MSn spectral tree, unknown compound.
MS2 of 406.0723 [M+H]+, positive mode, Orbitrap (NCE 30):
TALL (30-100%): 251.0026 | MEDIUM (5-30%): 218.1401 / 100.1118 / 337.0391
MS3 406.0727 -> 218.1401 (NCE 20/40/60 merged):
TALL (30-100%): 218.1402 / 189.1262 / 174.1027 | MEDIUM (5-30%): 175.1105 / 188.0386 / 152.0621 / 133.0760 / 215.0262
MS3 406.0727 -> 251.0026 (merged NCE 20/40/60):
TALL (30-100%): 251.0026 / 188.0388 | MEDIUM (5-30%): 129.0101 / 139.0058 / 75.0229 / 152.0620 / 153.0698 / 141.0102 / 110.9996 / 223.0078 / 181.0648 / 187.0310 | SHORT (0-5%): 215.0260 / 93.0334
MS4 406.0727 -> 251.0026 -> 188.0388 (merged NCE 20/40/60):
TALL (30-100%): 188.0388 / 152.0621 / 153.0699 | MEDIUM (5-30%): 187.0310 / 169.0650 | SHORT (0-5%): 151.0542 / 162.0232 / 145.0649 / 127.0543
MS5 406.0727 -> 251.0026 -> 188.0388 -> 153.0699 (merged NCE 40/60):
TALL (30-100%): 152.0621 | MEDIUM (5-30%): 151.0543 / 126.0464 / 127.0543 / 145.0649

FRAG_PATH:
C19H18Cl2N3O3+ -(C6H9N3O2)-> C13H9Cl2O+
So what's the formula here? C19H17Cl2N3O3. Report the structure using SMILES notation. CC1COC(Cn2cncn2)(c2ccc(Oc3ccc(Cl)cc3)cc2Cl)O1. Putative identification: Difenoconazole.
